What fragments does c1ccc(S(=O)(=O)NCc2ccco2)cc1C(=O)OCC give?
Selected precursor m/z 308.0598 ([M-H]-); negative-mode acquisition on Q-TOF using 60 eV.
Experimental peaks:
63.9631[100] (O2S-)
64.9707[10] (HO2S-)
67.0181[30] (C4H3O-)
76.0323[23] (C6H4-)
91.0407[10]
92.0249[11] (C6H4O-)
94.9950[33] (C5H3S-)
120.0209[43] (C7H4O2-)
135.0260[7]
149.0630[18]
156.0122[15] (C6H6NO2S-)
160.0069[8] (C5H6NO3S-)
228.0320[8] (C9H10NO4S-)
CCS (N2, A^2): 173.1
